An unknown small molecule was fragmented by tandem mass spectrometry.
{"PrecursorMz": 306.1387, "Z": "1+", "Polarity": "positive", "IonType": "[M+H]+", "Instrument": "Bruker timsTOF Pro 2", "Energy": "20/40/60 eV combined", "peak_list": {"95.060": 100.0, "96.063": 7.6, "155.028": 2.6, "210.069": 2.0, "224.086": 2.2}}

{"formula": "C14H19N5OS", "groups": "amide; tertiary amine; pyrazole; thiazole", "smiles": "C(c1cnn(C)c1)N(Cc1csc(NC(C)=O)n1)C1CC1", "name": "N-[4-({cyclopropyl[(1-methyl-1H-pyrazol-4-yl)methyl]amino}methyl)-1,3-thiazol-2-yl]acetamide"}
